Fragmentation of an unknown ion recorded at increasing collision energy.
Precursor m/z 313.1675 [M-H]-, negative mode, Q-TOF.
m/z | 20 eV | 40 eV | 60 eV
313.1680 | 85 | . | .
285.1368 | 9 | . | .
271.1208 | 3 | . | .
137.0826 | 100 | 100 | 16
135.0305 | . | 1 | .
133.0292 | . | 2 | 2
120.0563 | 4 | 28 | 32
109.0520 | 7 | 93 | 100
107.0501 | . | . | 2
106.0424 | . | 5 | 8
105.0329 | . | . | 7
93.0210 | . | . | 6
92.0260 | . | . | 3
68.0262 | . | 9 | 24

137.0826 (C6H9N4-) dominates at low energy and 109.0520 (C4H5N4-) at high energy.
For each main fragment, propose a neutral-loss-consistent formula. 137.0826 C6H9N4-, 120.0563 C6H6N3-, 109.0520 C4H5N4-, 68.0262 C2H2N3-
Chemical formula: C17H22N4O2
Elucidated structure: CC(C)Oc1ccccc1CC(=O)NC1(c2nnc[nH]2)CCC1
